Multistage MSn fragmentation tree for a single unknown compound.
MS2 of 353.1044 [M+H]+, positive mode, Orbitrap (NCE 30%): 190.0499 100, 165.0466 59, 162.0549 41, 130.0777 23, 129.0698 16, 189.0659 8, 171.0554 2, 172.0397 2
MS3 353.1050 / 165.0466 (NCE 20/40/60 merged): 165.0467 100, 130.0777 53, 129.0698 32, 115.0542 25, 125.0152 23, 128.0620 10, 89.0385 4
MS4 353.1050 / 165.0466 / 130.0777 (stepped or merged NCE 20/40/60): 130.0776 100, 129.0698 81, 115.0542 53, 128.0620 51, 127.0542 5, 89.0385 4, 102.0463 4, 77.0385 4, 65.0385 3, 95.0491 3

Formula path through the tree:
C20H18ClN2O2+, minus C10H8N2O2 gives C10H10Cl+, minus Cl gives C10H10+
Q: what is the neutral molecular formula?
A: C20H17ClN2O2
Q: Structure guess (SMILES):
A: Clc1cccc(C2CC(NC(=O)c3cc4ccccc4c(=O)[nH]3)C2)c1
